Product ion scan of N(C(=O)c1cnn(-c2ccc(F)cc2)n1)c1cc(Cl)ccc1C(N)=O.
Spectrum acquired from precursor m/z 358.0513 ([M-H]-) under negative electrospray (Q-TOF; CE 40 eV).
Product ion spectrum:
```text
110.041[100]
135.036[96]
149.999[9]
151.990[5] (C7H3ClNO-)
162.048[32] (C8H5FN3-)
177.995[24]
194.998[56] (C8H4ClN2O2-)
340.041[8] (C16H8ClFN5O-)
```
Ion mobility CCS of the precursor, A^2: 181.0
